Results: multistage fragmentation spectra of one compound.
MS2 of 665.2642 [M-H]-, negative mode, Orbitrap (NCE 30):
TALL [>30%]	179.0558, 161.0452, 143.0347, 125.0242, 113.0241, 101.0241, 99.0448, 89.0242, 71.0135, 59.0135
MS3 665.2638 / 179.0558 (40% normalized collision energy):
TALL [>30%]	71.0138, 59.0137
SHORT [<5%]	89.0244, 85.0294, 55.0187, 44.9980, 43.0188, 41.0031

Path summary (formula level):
C29H45O17-, minus C23H34O11 gives C6H11O6-
Question: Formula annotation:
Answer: C29H46O17
Question: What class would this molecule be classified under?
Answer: Saccharolipids
Question: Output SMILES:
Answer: C=CC(C)(CCC=C(C)C(=O)OC)OC1OC(COC(=O)CC(C)(O)CC(=O)O)C(OC2OC(CO)C(O)C(O)C2O)C(O)C1O
